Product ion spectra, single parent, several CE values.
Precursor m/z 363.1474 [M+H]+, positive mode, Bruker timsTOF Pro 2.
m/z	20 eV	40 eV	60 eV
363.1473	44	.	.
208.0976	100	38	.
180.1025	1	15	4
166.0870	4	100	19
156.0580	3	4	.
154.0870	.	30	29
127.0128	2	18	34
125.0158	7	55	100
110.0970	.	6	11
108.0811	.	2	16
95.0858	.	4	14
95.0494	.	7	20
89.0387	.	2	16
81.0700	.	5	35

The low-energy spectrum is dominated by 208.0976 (C11H14NO3+), the high-energy spectrum by 125.0158 (C7H6Cl+).
{"fragments": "208.0976 C11H14NO3+, 180.1025 C10H14NO2+, 166.0870 C9H12NO2+, 154.0870 C8H12NO2+, 125.0158 C7H6Cl+, 110.0970 C7H12N+, 108.0811 C7H10N+, 95.0858 C7H11+", "formula": "C19H23ClN2O3", "smiles": "C1(=O)C2CCCCC2C(=O)N1CCC(=O)N(C)Cc1cccc(Cl)c1"}
